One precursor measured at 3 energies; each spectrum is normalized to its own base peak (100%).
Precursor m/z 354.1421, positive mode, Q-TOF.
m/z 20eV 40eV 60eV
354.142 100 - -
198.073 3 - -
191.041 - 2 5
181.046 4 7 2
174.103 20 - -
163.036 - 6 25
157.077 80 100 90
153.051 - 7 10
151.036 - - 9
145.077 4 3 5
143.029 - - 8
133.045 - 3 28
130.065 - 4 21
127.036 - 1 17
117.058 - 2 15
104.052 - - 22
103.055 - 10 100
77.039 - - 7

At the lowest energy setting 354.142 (C20H18F2N3O+) is the base peak; at the highest, 103.055 (C8H7+) is.
Adduct: [M+H]+
Formula: C20H17F2N3O
Smiles: O=C(NCc1ncc(-c2ccccc2)[nH]1)C1CC1c1ccc(F)c(F)c1
